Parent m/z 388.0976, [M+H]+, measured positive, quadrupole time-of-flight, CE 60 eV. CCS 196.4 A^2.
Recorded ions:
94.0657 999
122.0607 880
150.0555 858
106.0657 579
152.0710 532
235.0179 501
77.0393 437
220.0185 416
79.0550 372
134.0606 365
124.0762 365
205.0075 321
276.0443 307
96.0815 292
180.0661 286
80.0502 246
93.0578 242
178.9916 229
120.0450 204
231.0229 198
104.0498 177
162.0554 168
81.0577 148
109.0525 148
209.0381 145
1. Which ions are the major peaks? 152.0710 C8H10NO2+; 150.0555 C8H8NO2+; 122.0607 C7H8NO+; 106.0657 C7H8N+; 94.0657 C6H8N+
2. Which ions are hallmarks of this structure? 77.0393 = phenyl
3. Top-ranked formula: C18H17N3O5S
4. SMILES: O=C(Nc1nc2cc3c(cc2s1)OCCO3)c1coc(C2CCOCC2)n1
